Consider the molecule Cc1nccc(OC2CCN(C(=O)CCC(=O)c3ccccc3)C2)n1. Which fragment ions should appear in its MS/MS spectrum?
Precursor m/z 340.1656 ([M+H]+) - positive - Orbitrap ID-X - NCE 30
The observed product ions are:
major [30-100%]	161.060 [C10H9O2+]; 70.065 [C4H8N+]
moderate [5-30%]	111.055 [C5H7N2O+]; 133.065 [C9H9O+]
minor [0-5%]	230.118 [C14H16NO2+]; 180.113 [C9H14N3O+]; 105.034 [C7H5O+]
